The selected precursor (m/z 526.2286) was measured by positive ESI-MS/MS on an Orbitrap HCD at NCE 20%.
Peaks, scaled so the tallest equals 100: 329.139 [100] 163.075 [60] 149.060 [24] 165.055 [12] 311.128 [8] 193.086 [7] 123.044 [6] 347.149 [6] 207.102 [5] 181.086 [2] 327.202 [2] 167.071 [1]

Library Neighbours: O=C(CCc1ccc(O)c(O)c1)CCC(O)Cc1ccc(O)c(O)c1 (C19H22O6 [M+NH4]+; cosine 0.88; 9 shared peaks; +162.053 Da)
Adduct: [M+NH4]+
Neutral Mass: 508.1945
Formula: C25H32O11
Class: Linear diarylheptanoids
Smiles: O=C(CCc1ccc(O)c(O)c1)CC(CCc1ccc(O)c(O)c1)OC1OC(CO)C(O)C(O)C1O
Name: Hirsutanonol5-O-glucoside
Reported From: Alnus serrulatoides, Alnus japonica, Alnus rubra, Alnus hirsuta and 1 more
